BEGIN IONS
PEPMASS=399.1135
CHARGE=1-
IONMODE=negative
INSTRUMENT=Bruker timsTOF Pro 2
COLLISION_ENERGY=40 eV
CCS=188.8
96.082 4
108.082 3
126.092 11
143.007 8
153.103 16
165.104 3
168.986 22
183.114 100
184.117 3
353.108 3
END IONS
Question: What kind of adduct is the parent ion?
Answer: [M+HCOO]-
Question: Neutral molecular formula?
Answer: C17H20ClFN2O3
Question: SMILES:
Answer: C1CC2(C(=O)NC)CN(C(=O)Cc3ccc(F)cc3Cl)CC2CO1
